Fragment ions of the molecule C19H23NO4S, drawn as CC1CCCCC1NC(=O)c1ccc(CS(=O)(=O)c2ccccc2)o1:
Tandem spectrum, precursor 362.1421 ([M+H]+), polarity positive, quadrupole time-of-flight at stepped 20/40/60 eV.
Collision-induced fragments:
220.1346 / 1.00 [C13H18NO2+]
81.0341 / 0.28 [C5H5O+]
124.0401 / 0.23 [C6H6NO2+]
362.1431 / 0.21 [C19H24NO4S+]
192.1393 / 0.07 [C12H18NO+]
96.0450 / 0.06 [C5H6NO+]
95.0860 / 0.04 [C7H11+]
79.0183 / 0.03 [C5H3O+]
108.0210 / 0.02 [C6H4O2+]
266.0490 / 0.02 [C12H12NO4S+]
83.0496 / 0.02 [C5H7O+]
